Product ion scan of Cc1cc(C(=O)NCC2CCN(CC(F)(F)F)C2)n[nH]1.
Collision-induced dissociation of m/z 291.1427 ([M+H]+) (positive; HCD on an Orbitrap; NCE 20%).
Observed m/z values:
strong (>30%): 291.1431
medium (5-30%): 111.0552 122.0712 164.0682 166.0839 273.1326
weak (<5%): 124.0869
